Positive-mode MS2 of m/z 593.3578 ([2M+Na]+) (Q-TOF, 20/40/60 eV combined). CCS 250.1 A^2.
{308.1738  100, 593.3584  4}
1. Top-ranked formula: C17H23N3O
